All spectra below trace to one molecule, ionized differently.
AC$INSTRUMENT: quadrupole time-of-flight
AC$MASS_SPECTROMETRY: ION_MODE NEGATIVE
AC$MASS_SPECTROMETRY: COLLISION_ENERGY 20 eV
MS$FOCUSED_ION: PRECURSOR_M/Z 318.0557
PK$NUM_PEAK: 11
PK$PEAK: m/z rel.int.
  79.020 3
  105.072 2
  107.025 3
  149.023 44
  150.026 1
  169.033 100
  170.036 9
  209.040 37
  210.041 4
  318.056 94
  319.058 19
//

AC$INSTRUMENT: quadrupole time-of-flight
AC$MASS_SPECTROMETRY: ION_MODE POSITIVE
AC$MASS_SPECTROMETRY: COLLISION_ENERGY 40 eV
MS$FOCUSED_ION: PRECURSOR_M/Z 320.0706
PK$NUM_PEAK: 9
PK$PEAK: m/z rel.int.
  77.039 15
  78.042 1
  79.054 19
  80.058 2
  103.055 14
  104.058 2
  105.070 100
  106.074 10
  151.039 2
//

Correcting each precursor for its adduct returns 319.0630 from 318.0557 as [M-H]-; 319.0633 from 320.0706 as [M+H]+.
Formula	C14H13N3O4S
Fragments	from the [M-H]- precursor, 169.033 C8H9O2S-
Smiles	Cc1ccc(C)c(S(=O)(=O)Nc2nnc(-c3ccco3)o2)c1
Name	N-[5-(furan-2-yl)-1,3,4-oxadiazol-2-yl]-2,5-dimethylbenzene-1-sulfonamide
